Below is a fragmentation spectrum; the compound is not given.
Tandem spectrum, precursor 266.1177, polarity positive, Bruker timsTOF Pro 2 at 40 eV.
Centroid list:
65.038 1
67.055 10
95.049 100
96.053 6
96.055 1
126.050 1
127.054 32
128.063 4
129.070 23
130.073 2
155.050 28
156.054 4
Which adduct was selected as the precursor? [M+H]+. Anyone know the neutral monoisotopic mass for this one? 265.1103. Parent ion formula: C17H16NO2+. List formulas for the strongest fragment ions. 155.050 C11H7O+, 129.070 C10H9+, 127.054 C10H7+, 95.049 C6H7O+, 67.055 C5H7+. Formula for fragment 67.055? C5H7+. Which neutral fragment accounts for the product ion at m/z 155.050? C6H9NO. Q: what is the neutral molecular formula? C17H15NO2. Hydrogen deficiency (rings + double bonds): 11. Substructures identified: amide, benzene ring, furan. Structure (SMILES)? c1cccc2cc(C(=O)NC(C)c3ccco3)ccc12.
